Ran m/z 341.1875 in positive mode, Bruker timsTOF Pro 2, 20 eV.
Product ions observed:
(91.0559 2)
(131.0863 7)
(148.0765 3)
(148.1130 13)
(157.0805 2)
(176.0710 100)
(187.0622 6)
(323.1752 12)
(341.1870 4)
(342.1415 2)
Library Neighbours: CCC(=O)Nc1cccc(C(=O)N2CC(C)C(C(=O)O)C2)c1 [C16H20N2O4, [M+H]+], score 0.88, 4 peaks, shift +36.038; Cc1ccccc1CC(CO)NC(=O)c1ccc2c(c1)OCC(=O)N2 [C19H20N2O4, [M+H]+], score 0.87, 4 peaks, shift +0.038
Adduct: [M+H]+
Candidate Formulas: C14H26F2N2O5 (-2.2 ppm), C20H24N2O3 (+4.5 ppm), C15H22F2N6O (-6.2 ppm), C15H33ClN2S2 (+8.4 ppm); 40 CHNOPSFCl formulas within 10 ppm
Formula: C20H24N2O3
Fragments: 323.1752 C20H23N2O2+; 176.0710 C10H10NO2+; 148.1130 C10H14N+
Groups: amide; alcohol; benzene ring
Smiles: c1cccc(CC(O)C(C)NC(=O)c2cc(NC(C)=O)ccc2C)c1
